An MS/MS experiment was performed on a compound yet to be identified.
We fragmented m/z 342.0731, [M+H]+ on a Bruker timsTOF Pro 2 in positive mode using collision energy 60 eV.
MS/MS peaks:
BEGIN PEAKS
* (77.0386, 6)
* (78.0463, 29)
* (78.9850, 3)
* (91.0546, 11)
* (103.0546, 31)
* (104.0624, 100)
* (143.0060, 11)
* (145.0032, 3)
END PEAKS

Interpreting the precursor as [M+H]+ gives M = 342.0731 - 1.0073, i.e. 341.0658 Da.
formula_candidates=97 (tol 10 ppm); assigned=C16H17ClFNO2S; error=+1.7 ppm; rdbe=8
Which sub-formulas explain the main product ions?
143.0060 C7H5ClF+, loss of C9H13NO2S
104.0624 C8H8+, loss of C8H10ClFNO2S
103.0546 C8H7+, loss of C8H11ClFNO2S
91.0546 C7H7+, loss of C9H11ClFNO2S; benzyl/tropylium
78.0463 C6H6+, loss of C10H12ClFNO2S
77.0386 C6H5+, loss of C10H13ClFNO2S; phenyl
Assigned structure CS(=O)(=O)CC(NCc1cc(F)ccc1Cl)c1ccccc1; molecular formula C16H17ClFNO2S.
